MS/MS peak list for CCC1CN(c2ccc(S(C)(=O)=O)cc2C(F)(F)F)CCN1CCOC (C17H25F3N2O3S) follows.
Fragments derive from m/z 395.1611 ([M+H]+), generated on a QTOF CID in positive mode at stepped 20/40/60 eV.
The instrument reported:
strong (>30%): 395.1621 [C17H26F3N2O3S+]
medium (5-30%): 70.0654 [C4H8N+] 102.0916 [C5H12NO+] 167.0544 246.0402 278.0463 [C11H11F3NO2S+] 334.0958 [C14H17F3N2O2S+]
weak (<5%): 130.1229 [C7H16NO+] 232.0238 [C9H8F2NO2S+] 250.0147 [C9H7F3NO2S+] 266.0463 [C10H11F3NO2S+] 319.0728 [C13H14F3N2O2S+] 363.1343 [C16H22F3N2O2S+]
